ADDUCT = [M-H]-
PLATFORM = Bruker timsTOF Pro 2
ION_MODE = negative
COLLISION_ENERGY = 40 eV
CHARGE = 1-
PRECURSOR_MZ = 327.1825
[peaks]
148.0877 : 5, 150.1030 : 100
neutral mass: 328.1899
formula: C18H24N4O2
groups: methoxy, urea, benzene ring, piperidine, imidazole
smiles: COCC(NC(=O)N1CCCCC1c1ncc[nH]1)c1ccccc1
